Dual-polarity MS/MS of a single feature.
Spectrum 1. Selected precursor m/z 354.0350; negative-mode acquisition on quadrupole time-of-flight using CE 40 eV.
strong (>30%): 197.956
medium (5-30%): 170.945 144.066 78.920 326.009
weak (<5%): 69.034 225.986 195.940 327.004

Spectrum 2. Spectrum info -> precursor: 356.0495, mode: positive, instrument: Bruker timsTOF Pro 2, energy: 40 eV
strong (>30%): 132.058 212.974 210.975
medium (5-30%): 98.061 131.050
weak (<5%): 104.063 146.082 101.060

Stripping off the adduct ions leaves 355.0423 from 354.0350 as [M-H]-; 355.0422 from 356.0495 as [M+H]+.
{"formula": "C15H18BrNO4", "fragments": "from the [M+H]+ precursor, 210.975 C9H8BrO+; 132.058 C9H8O+; 131.050 C9H7O+; 104.063 C8H8+; 98.061 C5H8NO+", "smiles": "O=C(NC1CCOc2c(Br)cccc21)C1(O)CCOCC1"}
